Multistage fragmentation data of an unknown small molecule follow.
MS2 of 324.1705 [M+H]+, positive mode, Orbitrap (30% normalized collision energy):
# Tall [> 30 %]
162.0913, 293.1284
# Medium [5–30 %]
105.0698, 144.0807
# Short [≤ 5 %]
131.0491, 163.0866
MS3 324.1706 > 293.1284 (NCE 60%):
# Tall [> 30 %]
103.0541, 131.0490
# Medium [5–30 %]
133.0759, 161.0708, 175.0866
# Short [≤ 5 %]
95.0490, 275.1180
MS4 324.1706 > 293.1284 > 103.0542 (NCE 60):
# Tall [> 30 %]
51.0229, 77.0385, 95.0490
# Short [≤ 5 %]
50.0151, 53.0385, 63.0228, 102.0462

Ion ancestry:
C19H22N3O2+ -(CH5N)-> C18H17N2O2+ -(C10H10N2O2)-> C8H7+
Which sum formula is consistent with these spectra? C19H21N3O2. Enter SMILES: c1(C(=O)Nc2ccc3c(c2)CCC(=O)N3)ccccc1CCNC.
